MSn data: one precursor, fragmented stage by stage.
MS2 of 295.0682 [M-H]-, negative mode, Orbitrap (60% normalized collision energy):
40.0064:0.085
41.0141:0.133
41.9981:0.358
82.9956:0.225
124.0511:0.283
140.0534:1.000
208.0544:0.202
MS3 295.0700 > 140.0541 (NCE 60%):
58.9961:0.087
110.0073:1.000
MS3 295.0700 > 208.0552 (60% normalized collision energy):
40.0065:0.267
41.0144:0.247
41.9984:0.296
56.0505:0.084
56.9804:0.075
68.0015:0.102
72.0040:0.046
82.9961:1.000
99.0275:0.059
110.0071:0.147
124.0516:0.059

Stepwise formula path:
C12H15N4OS2- -(C5H5N3OS)-> C7H10NS-
Give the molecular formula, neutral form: C12H16N4OS2
Substance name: 3-(5-ethyl-1,3,4-thiadiazol-2-yl)-1-methyl-1-[1-(thiophen-2-yl)ethyl]urea
Structure, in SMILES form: CCc1nnc(NC(=O)N(C)C(C)c2cccs2)s1
